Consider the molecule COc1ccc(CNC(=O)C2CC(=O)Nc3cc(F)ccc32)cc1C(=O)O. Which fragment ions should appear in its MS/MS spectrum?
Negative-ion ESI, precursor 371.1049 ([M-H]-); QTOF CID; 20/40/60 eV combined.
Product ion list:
strong (>30%): 371.105 [C19H16FN2O5-] 327.115 [C18H16FN2O3-] 164.052 [C9H7FNO-] 162.036 [C9H5FNO-]
medium (5-30%): 190.031 [C10H5FNO2-] 149.028 [C8H4FNO-] 146.041 [C9H5FN-] 134.041 [C8H5FN-]
weak (<5%): 142.030 [C9H4NO-] 136.056 [C8H7FN-]
